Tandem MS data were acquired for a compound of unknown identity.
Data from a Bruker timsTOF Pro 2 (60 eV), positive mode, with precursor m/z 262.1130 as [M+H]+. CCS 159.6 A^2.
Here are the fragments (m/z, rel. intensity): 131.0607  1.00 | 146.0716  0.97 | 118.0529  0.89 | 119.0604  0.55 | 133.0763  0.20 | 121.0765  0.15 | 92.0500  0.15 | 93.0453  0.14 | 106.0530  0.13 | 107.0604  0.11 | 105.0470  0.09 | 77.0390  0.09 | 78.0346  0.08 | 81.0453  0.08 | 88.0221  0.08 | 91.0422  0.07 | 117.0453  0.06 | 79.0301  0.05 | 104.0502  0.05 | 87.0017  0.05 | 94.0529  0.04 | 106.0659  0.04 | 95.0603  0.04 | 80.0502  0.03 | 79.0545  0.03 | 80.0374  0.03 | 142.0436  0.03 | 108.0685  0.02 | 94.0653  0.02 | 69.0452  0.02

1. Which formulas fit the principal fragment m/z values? 146.0716 C8H8N3+; 133.0763 C8H9N2+; 131.0607 C8H7N2+; 119.0604 C7H7N2+; 118.0529 C7H6N2+
2. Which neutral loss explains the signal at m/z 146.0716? C4H8N2S
3. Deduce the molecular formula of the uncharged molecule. C12H15N5S
4. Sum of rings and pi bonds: 8
5. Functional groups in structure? aniline nitrogen, pyrrolidine
6. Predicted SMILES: CCc1nsc(N2CCC(c3cnccn3)C2)n1
